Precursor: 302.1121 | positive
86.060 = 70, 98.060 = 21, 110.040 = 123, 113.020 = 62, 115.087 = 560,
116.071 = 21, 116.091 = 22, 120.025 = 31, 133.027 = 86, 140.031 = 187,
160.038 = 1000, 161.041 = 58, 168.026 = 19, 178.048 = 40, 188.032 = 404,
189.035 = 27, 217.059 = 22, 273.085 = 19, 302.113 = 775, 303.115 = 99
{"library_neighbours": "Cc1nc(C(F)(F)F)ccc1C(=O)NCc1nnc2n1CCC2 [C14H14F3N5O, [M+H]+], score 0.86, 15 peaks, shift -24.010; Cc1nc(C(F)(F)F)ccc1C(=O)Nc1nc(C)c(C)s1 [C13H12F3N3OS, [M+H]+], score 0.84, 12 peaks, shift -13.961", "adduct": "[M+H]+", "formula": "C13H14F3N3O2", "fragments": "188.032 C8H5F3NO+, 160.038 C7H5F3N+, 140.031 C7H4F2N+, 120.025 C7H3FN+, 115.087 C5H11N2O+, 113.020 C6H3F2+, 110.040 C6H5FN+, 86.060 C4H8NO+", "rdbe": "7", "groups": "amide, pyridine, trifluoromethyl", "smiles": "CC1(C(N)=O)CN(C(=O)Cc2cccc(C(F)(F)F)n2)C1", "name": "3-methyl-1-{2-[6-(trifluoromethyl)pyridin-2-yl]acetyl}azetidine-3-carboxamide", "instrument": "Bruker timsTOF Pro 2", "collision_energy": "stepped 20/40/60 eV", "ccs": "164.5"}
